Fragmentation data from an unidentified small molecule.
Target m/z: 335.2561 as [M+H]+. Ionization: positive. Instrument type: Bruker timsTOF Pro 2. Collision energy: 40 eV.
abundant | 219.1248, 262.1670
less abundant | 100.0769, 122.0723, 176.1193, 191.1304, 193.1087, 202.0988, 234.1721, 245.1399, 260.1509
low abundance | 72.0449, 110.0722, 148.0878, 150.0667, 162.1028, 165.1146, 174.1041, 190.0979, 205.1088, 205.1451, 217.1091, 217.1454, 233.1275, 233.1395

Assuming [M+H]+, what neutral mass results? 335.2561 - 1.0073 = 334.2488 Da.
13 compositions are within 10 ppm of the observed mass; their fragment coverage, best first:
C17H30N6O +2.1 ppm, 88%
C17H38N2S2 +3.5 ppm, 43%
C14H31FN6O2 -1.3 ppm, 10%
C15H35N4O2P -2.8 ppm, 8%
C21H34O3 -5.9 ppm, 3%
Result: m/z 234.1721 explained (C12H20N5+, C17H30N6O); not explained (C17H38N2S2).
Result: C17H30N6O explains the most MS/MS signal at +2.1 ppm, RDBE 6.
Diagnostic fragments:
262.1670 C13H20N5O+, loss of diethylamine (C4H11N)
234.1721 C12H20N5+, loss of C5H11NO
219.1248 C11H15N4O+, loss of C6H16N2
193.1087 C9H13N4O+, loss of C8H18N2
191.1304 C10H15N4+, loss of C7H16N2O
Substructure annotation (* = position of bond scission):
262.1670 *C(=O)N1CCCC(c2cc(N3CCNCC3)[nH]n2)C1
234.1721 *N1CCCC(c2cc(N3CCNCC3)[nH]n2)C1
The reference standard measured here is N,N-diethyl-3-[5-(piperazin-1-yl)-1H-pyrazol-3-yl]piperidine-1-carboxamide, C17H30N6O, CCN(CC)C(=O)N1CCCC(c2cc(N3CCNCC3)[nH]n2)C1.
